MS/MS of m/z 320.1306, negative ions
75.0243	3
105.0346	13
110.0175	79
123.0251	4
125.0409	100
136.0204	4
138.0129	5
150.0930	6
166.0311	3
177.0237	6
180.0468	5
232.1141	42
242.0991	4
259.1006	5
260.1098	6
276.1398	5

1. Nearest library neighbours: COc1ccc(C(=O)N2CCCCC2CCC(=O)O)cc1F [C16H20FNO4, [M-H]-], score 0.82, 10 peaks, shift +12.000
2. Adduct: [M-H]-
3. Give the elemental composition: C17H20FNO4
4. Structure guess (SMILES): COc1ccc(C(=O)N2C(C(=O)O)CC3CCCCC32)cc1F
5. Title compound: 1-(3-fluoro-4-methoxybenzoyl)-octahydro-1H-indole-2-carboxylic acid
6. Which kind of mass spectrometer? Bruker timsTOF Pro 2
7. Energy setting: 40 eV
8. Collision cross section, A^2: 178.5
